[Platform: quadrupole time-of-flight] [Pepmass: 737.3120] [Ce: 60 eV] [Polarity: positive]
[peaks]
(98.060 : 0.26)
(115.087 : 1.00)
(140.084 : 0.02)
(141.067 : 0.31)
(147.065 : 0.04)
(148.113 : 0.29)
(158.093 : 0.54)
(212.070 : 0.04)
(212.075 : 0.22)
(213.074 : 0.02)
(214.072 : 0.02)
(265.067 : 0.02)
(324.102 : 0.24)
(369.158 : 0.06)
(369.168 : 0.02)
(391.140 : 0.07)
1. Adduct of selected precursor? [2M+H]+
2. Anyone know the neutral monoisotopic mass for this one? 368.1518
3. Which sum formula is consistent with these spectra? C16H24N4O4S
4. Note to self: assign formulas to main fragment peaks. 369.158 C16H25N4O4S+; 158.093 C6H12N3O2+; 141.067 C6H9N2O2+; 115.087 C5H11N2O+; 98.060 C5H8NO+
5. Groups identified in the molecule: lactam, sulfonamide, urea, benzene ring
6. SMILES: CC(NC(=O)NCC1CCC(=O)N1)c1ccc(S(=O)(=O)N(C)C)cc1
7. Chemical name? 1-{1-[4-(dimethylsulfamoyl)phenyl]ethyl}-3-{[(2S)-5-oxopyrrolidin-2-yl]methyl}urea
